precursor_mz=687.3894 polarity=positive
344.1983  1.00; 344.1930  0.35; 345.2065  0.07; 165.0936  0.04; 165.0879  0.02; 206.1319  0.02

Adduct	[2M+H]+
Formula	C19H25N3O3
Precursor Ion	C38H51N6O6+
Fragments	344.1983 C19H26N3O3+
Rdbe	9
Smiles	COc1ccc(C(C)NC(=O)NCCc2ccc(C)nc2)c(OC)c1
Instrument	Bruker timsTOF Pro 2
Collision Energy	20 eV
Ccs	252.6
